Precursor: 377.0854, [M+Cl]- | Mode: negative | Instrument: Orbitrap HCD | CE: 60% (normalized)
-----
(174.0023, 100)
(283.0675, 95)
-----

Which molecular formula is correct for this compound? C14H19FN4O3S. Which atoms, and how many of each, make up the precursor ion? C14H19ClFN4O3S-. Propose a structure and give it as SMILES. CC(CO)NS(=O)(=O)c1cc(F)ccc1NCc1ccn(C)n1.
